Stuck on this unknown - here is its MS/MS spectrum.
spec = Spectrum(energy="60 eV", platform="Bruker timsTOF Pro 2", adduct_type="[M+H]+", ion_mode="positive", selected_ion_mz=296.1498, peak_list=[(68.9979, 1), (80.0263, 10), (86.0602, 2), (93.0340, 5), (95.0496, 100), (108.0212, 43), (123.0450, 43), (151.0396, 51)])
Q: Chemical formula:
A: C15H21NO5
Q: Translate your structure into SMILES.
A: COc1ccc(O)c(C(=O)NCC(C)C(=O)OC(C)C)c1
